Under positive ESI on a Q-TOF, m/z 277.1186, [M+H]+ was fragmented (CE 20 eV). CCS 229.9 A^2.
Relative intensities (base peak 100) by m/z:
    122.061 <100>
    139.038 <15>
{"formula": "C14H16N2O4", "smiles": "Cc1oc(CNC(=O)c2ccc(C)n2C)cc1C(=O)O", "name": "5-{[(1,5-dimethyl-1H-pyrrol-2-yl)formamido]methyl}-2-methylfuran-3-carboxylic acid"}
